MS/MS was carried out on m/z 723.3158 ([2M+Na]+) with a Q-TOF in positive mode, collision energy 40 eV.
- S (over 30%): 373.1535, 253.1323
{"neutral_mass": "350.1630", "formula": "C21H22N2O3", "smiles": "Cc1cccc2c1CCN2C(=O)C1CCCN1C(=O)c1ccccc1O"}
